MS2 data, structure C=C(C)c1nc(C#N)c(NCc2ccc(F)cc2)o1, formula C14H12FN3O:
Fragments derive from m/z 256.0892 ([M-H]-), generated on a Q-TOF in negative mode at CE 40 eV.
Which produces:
106.0049 8
119.0250 21
120.0325 100
146.0357 2
147.0435 9
CCS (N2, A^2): 161.0
